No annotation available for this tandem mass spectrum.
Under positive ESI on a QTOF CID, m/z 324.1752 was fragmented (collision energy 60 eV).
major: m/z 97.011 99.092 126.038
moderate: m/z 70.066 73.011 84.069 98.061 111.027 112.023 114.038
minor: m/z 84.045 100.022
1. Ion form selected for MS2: [M+H]+
2. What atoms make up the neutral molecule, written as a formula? C16H25N3O2S
3. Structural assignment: CC(C)NC(=O)CN1CCN(C(=O)CCc2ccsc2)CC1
